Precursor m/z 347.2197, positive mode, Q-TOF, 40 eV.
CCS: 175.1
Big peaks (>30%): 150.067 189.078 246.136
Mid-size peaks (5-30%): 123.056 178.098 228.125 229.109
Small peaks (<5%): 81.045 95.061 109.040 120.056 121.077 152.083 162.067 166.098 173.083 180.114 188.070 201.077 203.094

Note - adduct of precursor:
[M+H]+
Deduce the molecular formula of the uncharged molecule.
C17H26N6O2
What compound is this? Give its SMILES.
COC1CCN(Cc2cn(C)nc2C(=O)NCCCn2ccnc2)C1
Proper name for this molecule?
N-[3-(1H-imidazol-1-yl)propyl]-4-[(3-methoxypyrrolidin-1-yl)methyl]-1-methyl-1H-pyrazole-3-carboxamide
